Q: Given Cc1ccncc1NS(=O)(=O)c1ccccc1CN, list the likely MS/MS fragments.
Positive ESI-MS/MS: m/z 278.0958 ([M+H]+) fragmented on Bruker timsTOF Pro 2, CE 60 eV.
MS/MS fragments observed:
	134.006,100
	195.092,100
	181.077,81
	90.034,56 = C6H4N+
	167.073,52
	80.050,51 = C5H6N+
	108.069,45 = C6H8N2+
	168.081,43
CCS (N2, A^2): 159.2
